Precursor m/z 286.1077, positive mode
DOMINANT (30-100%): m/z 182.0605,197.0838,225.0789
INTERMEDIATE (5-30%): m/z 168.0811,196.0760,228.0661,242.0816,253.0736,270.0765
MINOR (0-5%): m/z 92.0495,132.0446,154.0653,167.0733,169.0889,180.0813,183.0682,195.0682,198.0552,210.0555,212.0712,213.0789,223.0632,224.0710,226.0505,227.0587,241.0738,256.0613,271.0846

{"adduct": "[M+H]+", "candidate_formulas": "C8H17ClFN5O3 (+0.1 ppm), C16H15NO4 (+1.1 ppm), C11H18F3NO2S (-2.1 ppm), C10H21Cl2N3O2 (-2.3 ppm), C8H19N3O6S (+3.4 ppm); 14 CHNOPSFCl formulas within 5 ppm", "formula": "C16H15NO4", "name": "1,3-dimethoxy-2-hydroxy-10-methyl-9(10h)-acridinone", "smiles": "COc1cc2c(c(OC)c1O)c(=O)c1ccccc1n2C", "instrument": "Orbitrap ID-X", "collision_energy": "NCE 60%"}
